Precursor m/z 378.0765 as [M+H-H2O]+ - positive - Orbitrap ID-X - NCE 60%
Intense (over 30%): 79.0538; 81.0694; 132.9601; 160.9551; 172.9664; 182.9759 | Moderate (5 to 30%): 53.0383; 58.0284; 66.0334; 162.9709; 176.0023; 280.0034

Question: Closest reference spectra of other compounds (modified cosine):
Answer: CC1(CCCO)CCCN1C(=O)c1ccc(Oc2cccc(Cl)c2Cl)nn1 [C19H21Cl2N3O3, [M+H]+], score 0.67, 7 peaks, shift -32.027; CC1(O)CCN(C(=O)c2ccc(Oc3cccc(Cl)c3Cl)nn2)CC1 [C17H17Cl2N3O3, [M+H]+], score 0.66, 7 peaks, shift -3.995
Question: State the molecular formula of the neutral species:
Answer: C18H19Cl2N3O3
Question: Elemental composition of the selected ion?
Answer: C18H18Cl2N3O2+
Question: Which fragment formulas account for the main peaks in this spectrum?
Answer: 132.9601 C5H3Cl2+, 81.0694 C6H9+, 79.0538 C6H7+
Question: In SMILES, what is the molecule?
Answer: CN(CC1(O)CCCC1)C(=O)c1ccc(Oc2cccc(Cl)c2Cl)nn1
